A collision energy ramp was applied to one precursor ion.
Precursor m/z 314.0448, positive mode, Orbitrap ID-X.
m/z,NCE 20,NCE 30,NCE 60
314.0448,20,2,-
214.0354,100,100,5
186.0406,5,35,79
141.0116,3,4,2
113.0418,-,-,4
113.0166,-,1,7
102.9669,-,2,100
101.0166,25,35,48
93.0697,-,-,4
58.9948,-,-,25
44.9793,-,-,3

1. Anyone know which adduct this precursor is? [M+H]+
2. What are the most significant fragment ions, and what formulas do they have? 214.0354 C9H12NOS2+; 186.0406 C8H12NS2+; 101.0166 C3H5N2S+; 58.9948 C2H3S+
3. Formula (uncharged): C12H15N3OS3
4. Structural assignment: CC(C)(C)c1csc(SCC(=O)Nc2nccs2)n1
